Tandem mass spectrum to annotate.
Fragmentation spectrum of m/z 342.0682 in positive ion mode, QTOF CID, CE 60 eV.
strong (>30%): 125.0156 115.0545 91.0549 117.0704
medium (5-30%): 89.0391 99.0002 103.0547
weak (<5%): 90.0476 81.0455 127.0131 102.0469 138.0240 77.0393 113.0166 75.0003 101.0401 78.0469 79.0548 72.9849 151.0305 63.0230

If [M+H]+ is correct, the neutral compound is 342.0682 - 1.0073 = 341.0609 Da.
Formula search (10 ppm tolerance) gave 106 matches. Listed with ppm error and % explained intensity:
C15H11F4N3S -0.2 ppm, 100%
C17H9F2N3O3 -0.8 ppm, 100%
C12H15N5O3S2 -2.1 ppm, 100%
C14H16ClN3O3S +2.4 ppm, 100%
C12H9F6N3O2 +3.0 ppm, 100%
NOTE: C14H16ClN3O3S and C15H11F4N3S tie on coverage -> reporting C14H16ClN3O3S (+2.4 ppm, RDBE 8)
Fragment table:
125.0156 C7H6Cl+, loss of C7H11N3O3S; chlorobenzyl
117.0704 C9H9+, loss of C5H8ClN3O3S
115.0545 C9H7+, loss of C5H10ClN3O3S
103.0547 C8H7+, loss of C6H10ClN3O3S
91.0549 C7H7+, loss of C7H10ClN3O3S; benzyl/tropylium
90.0476 C7H6+, loss of C7H11ClN3O3S
89.0391 C7H5+, loss of C7H12ClN3O3S
81.0455 C4H5N2+, loss of C10H12ClNO3S
Top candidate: 2-chloro-N-(5-cyclopropyl-1,3,4-oxadiazol-2-yl)-5-propylbenzene-1-sulfonamide, C14H16ClN3O3S, SMILES CCCc1ccc(Cl)c(S(=O)(=O)Nc2nnc(C3CC3)o2)c1
